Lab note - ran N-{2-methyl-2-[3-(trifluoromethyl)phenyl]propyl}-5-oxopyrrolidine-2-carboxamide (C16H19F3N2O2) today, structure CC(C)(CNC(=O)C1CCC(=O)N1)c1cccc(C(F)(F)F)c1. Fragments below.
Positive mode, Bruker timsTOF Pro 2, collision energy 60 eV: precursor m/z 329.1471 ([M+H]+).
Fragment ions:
159.0418,100 116.0498,59 84.0442,57(C4H6NO+) 136.0560,48 109.0452,40(C7H6F+) 133.0448,9 89.0385,8 214.0900,7 130.0657,7(C9H8N+) 164.0507,6
162.0711,6 158.0961,6(C11H12N+)
CCS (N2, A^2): 169.9
